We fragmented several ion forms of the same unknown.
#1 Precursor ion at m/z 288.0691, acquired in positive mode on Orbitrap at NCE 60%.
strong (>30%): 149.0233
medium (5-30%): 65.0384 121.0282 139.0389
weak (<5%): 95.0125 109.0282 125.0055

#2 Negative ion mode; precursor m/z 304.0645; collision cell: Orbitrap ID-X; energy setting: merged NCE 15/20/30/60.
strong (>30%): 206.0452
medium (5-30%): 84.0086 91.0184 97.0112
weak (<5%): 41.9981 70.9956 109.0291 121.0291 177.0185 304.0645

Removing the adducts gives 305.0724 from 288.0691 as [M+H-H2O]+, 305.0718 from 304.0645 as [M-H]-.
Which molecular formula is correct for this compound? C15H15NO4S. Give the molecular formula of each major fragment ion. from the [M-H]- precursor, 206.0452 C10H8NO4-, 97.0112 C5H5S-, 91.0184 C6H3O-, 84.0086 C3H2NO2-, 41.9981 CNO-. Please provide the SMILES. Cc1ccsc1C(O)CNC(=O)c1ccc2c(c1)OCO2.
